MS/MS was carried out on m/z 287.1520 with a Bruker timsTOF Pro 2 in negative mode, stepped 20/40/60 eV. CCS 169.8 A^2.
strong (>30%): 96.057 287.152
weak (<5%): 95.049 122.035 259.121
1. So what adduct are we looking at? [M-H]-
2. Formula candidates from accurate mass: C7H22ClFN8O (+1.3 ppm), C12H21FN4O3 (-1.7 ppm), C15H20N4O2 (+2.3 ppm); 15 CHNOPSFCl formulas within 10 ppm
3. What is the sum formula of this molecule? C15H20N4O2
4. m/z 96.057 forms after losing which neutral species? C11H13NO2
5. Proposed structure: CCOc1cccc(C(C)NC(=O)Cc2nc(C)n[nH]2)c1
